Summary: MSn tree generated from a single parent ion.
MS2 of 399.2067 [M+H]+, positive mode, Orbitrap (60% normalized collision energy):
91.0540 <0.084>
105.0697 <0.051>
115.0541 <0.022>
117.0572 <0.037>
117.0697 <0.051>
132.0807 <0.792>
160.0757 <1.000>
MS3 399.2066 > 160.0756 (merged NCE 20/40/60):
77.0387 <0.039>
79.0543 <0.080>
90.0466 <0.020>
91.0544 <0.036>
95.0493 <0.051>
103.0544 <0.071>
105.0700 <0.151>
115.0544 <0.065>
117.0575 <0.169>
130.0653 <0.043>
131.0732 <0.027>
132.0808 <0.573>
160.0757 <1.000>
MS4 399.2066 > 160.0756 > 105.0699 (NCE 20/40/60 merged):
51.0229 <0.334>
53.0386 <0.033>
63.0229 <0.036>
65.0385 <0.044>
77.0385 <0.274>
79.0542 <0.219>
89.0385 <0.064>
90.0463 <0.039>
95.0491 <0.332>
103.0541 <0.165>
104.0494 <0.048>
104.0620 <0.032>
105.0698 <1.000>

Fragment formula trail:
C26H27N2O2+ -(C16H17NO)-> C10H10NO+ -(C2HNO)-> C8H9+
1. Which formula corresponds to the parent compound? C26H26N2O2
2. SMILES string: CC(NC(=O)C(Cc1ccccc1)Cc1ccccc1)c1ccc2c(c1)CC(=O)N2
